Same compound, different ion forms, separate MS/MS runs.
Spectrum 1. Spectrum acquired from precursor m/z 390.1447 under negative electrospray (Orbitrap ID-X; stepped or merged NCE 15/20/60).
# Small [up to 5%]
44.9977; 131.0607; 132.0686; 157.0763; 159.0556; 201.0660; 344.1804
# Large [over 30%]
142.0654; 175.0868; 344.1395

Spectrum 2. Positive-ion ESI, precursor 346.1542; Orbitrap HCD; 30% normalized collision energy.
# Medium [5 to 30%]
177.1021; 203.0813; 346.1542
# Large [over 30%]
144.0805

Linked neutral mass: 345.1465 from 390.1447 as [M+HCOO]-; 345.1469 from 346.1542 as [M+H]+
Question: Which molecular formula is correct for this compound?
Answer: C21H19N3O2
Question: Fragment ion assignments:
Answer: from the [M+H]+ precursor, 203.0813 C11H11N2O2+, 177.1021 C10H13N2O+, 144.0805 C10H10N+
Question: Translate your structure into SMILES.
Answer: CC(=O)N1CCc2cc(NC(=O)Nc3cccc4ccccc34)ccc21
